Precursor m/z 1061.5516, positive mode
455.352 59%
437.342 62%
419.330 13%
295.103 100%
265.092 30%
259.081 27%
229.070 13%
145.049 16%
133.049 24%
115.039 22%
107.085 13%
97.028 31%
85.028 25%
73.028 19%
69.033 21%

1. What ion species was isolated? [M+H]+
2. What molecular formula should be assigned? C52H84O22
3. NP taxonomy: Terpenoids / Triterpenoids
4. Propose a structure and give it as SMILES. CC1(C=O)CCC23COC4(CCC5C6(C)CCC(OC7OCC(OC8OC(CO)C(O)C(O)C8OC8OCC(O)C(O)C8O)C(O)C7OC7OC(CO)C(O)C(O)C7O)C(C)(C)C6CCC5(C)C4(C)CC2O)C3C1
5. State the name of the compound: Ardisiacrispin A
6. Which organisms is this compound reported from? Cyclamen coum, Ardisia crenata, Cyclamen repandum, among others
7. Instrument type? Orbitrap ID-X
8. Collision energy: stepped or merged NCE 15/20/60
